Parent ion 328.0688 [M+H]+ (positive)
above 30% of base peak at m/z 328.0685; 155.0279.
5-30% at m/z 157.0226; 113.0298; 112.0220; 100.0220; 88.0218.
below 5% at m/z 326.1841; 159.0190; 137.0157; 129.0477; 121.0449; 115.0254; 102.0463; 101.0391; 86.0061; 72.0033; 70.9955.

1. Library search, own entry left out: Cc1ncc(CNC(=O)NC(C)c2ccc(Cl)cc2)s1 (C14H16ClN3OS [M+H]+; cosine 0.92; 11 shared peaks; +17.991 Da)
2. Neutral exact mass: 327.0608
3. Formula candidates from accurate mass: C14H15ClFN3OS (+2.1 ppm), C10H14FNO10 (+4.1 ppm), C11H19ClFN3OS2 (-8.2 ppm); 79 CHNOPSFCl formulas within 10 ppm
4. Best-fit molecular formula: C14H15ClFN3OS
5. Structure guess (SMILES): c1cc(C(C)NC(=O)NCc2cnc(C)s2)c(Cl)cc1F
6. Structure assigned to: 1-[1-(2-chloro-4-fluorophenyl)ethyl]-3-[(2-methyl-1,3-thiazol-5-yl)methyl]urea
7. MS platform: Bruker timsTOF Pro 2
8. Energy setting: stepped 20/40/60 eV
9. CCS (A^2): 173.9
